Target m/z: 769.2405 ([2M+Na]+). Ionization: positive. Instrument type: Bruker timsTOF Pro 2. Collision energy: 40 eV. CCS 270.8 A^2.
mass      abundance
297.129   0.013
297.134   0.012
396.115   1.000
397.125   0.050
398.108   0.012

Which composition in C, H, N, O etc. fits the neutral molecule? C19H20FN3O2S. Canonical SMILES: N#Cc1ccccc1CN1CCC(NS(=O)(=O)c2ccc(F)cc2)CC1.
